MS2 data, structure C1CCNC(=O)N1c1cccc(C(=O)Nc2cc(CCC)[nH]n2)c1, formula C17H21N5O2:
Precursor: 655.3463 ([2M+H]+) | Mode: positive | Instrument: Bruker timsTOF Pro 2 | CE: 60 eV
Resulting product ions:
     Ion m/z    INTENSITY
    175.0863           70
    203.0818          999
    310.1669          811
